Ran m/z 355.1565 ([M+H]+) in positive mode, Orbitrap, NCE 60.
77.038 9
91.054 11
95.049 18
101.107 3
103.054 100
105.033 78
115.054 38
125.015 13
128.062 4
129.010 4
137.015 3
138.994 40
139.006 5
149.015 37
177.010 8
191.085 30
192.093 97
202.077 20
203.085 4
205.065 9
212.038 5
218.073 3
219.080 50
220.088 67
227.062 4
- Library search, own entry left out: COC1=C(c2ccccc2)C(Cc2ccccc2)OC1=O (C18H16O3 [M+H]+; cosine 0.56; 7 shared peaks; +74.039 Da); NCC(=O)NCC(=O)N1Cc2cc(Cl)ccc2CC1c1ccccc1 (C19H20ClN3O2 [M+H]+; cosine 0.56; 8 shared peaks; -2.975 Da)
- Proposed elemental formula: C21H23ClN2O
- Assigned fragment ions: 220.088 C13H15ClN+; 219.080 C16H11O+; 192.093 C15H12+; 105.033 C7H5O+; 103.054 C8H7+
- From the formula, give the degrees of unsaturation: 11
- Suggested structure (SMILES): CN1CCN(C2=C(c3ccccc3)CCOc3cc(Cl)ccc32)CC1
